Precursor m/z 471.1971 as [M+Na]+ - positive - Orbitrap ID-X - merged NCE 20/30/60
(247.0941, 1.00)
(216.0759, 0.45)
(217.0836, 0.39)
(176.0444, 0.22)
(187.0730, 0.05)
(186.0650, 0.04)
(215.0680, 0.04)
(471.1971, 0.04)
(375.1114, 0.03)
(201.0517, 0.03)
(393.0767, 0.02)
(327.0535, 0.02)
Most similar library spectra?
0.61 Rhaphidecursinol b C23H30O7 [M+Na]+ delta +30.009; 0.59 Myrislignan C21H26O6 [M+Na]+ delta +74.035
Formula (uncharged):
C24H32O8
Assign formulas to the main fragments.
247.0941 C12H16NaO4+, 217.0836 C11H14NaO3+, 216.0759 C11H13NaO3+, 215.0680 C11H12NaO3+, 201.0517 C10H10NaO3+, 187.0730 C10H12NaO2+, 186.0650 C10H11NaO2+, 176.0444 C8H9NaO3+
State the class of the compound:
Organic oxygen compounds > Organooxygen compounds
Biosynthetic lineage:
Shikimates and Phenylpropanoids > Lignans > Neolignans
Library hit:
Isoasatone A
What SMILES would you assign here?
C=CCC12C=C(OC)C(=O)C(OC)(OC)C1C1C(C=CC)=CC2(OC)C(=O)C1(OC)OC
Most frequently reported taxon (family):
Aristolochiaceae
